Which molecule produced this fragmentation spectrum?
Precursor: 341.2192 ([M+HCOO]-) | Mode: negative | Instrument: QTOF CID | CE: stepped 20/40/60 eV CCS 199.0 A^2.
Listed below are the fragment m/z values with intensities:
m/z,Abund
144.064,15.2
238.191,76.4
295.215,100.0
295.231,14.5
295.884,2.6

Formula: C15H28N4O2
Smiles: C(=O)(NC)NC1CN(C(=O)C(C(C)C)N2CCCCC2)C1
